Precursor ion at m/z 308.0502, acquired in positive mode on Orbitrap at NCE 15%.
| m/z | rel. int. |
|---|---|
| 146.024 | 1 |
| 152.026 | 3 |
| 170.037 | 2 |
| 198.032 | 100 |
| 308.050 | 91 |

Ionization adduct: [M+H]+. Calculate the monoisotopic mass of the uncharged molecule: 307.0434. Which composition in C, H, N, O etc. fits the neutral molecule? C15H14ClNO2S. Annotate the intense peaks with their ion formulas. 198.032 C9H9ClNO2+. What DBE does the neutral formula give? 9. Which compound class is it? Organic acids and derivatives / Carboxylic acids and derivatives. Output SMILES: O=C(O)C(c1ccccc1Cl)N1CCc2sccc2C1. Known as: clopidogrel carboxylic acid.
